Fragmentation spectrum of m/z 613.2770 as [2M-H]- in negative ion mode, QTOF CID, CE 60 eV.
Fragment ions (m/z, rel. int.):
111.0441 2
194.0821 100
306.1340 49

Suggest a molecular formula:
C16H21NO5
Identify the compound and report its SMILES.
COc1cc(C(=O)NC(CC(=O)O)C2CC2)cc(OC)c1C
Putative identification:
3-cyclopropyl-3-[(3,5-dimethoxy-4-methylphenyl)formamido]propanoic acid
